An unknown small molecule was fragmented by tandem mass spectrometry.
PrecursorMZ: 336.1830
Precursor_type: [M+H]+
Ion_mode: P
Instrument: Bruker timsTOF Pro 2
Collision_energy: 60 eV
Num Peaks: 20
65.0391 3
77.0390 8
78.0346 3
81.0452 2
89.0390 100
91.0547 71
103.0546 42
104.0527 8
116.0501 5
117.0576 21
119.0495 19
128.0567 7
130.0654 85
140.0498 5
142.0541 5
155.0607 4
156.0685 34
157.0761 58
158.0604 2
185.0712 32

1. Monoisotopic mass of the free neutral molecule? 335.1746
2. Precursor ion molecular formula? C19H22N5O+
3. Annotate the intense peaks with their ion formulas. 130.0654 C9H8N+; 91.0547 C7H7+; 89.0390 C7H5+
4. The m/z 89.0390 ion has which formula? C7H5+
5. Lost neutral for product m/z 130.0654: C10H14N4O
6. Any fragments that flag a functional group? 91.0547 = benzyl/tropylium, 77.0390 = phenyl
7. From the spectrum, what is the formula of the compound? C19H21N5O
8. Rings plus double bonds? 12
9. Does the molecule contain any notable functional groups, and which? amide; benzene ring; piperidine; imidazole; pyrazole
10. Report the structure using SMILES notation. O=C(c1cccc(Cn2ccnc2)c1)N1CCCC(n2cccn2)C1
11. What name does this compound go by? 1-{3-[(1H-imidazol-1-yl)methyl]benzoyl}-3-(1H-pyrazol-1-yl)piperidine
